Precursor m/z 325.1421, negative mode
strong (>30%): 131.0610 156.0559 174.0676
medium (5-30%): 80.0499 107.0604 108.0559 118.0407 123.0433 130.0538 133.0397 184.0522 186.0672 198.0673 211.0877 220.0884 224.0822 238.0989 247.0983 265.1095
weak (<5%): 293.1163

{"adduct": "[M-H]-", "formula": "C16H18N6O2", "fragments": "238.0989 C14H12N3O-, 211.0877 C13H11N2O-, 174.0676 C9H8N3O-, 156.0559 C9H6N3-, 133.0397 C7H5N2O-, 131.0610 C8H7N2-, 130.0538 C8H6N2-, 80.0499 C5H6N-", "rdbe": "11", "groups": "amide, methoxy, benzene ring, pyrrolidine, pyrazole", "smiles": "COC1CN(C(=O)c2cc(C)cc3c[nH]nc23)CC1c1c[nH]nn1", "instrument": "Bruker timsTOF Pro 2", "collision_energy": "40 eV", "ccs": "190.4"}
